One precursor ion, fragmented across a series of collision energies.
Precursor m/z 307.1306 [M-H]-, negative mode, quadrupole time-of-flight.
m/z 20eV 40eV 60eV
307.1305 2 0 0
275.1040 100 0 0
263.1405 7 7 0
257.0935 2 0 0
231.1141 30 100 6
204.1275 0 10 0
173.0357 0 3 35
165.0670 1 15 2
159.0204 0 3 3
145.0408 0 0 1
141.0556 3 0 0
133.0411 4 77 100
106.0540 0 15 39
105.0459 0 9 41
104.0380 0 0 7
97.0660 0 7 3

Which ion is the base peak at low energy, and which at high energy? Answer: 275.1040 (C14H15N2O4-) and 133.0411 (C7H5N2O-), respectively.
Question: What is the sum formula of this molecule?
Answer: C15H20N2O5
Question: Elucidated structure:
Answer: C(C)(C)(CC(=O)O)CC(=O)Nc1ccc(NC(=O)OC)cc1
